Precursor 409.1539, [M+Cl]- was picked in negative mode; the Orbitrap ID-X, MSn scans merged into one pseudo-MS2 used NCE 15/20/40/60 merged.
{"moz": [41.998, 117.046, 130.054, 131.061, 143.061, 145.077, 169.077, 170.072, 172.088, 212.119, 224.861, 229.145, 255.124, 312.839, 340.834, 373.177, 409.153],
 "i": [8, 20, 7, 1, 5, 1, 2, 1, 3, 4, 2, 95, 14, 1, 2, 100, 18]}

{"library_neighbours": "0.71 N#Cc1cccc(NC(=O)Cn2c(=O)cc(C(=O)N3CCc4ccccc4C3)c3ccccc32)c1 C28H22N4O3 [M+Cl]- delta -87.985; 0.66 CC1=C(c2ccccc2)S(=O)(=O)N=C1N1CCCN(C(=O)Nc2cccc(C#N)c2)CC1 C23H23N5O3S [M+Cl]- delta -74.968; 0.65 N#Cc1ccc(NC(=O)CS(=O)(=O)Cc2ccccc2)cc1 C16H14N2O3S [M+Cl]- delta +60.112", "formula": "C21H22N6O", "diagnostic_ions": "41.998 = cyanate", "class": "Benzenoids > Benzene and substituted derivatives > N-phenylureas", "groups": "tertiary amine, nitrile, urea, benzene ring, piperidine, imidazole", "smiles": "CN1CCC(NC(=O)Nc2ccc(C#N)cc2)CC1c1nc2ccccc2[nH]1", "name": "Glasdegib"}
